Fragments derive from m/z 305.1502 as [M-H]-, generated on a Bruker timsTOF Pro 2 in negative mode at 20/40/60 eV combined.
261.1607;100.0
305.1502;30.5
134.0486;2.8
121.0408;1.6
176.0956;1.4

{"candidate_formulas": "C16H22N2O4 (-1.6 ppm), C16H28ClFS (-3.1 ppm), C7H21F3N8S (+4.2 ppm), C17H18N6 (-5.9 ppm), C15H27ClO4 (-7.5 ppm); 25 CHNOPSFCl formulas within 10 ppm", "formula": "C16H22N2O4", "precursor_ion": "C16H21N2O4-", "neutral_losses": "CO2 (carbon dioxide) to 261.1607", "smiles": "CC(C)(CNC(=O)c1ccc(C(=O)O)cn1)C1CCCCO1"}
